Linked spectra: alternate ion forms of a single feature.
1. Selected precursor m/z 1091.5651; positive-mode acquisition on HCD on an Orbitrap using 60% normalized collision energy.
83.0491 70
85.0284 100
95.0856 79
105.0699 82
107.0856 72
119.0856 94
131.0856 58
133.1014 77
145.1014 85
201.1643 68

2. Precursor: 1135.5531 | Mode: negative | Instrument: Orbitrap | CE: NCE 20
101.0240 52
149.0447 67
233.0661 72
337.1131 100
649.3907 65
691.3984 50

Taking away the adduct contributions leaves 1090.5578 from 1091.5651 as [M+H]+; 1090.5549 from 1135.5531 as [M+HCOO]-.
formula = C53H86O23
fragments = from the [M+HCOO]- precursor, 337.1131 C13H21O10-; 233.0661 C9H13O7-; 149.0447 C5H9O5-; 101.0240 C4H5O3-
class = Lipids and lipid-like molecules / Prenol lipids
smiles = CC1OC(OC2C(OC(=O)C34CCC(C)(C)CC3C3=CCC5C6(C)CC(O)C(OC7OC(CO)C(O)C(O)C7O)C(C)(CO)C6CCC5(C)C3(C)CC4)OC(CO)C(O)C2O)C(O)C(O)C1OC1OCC(O)C(O)C1O
reported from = Polygala japonica
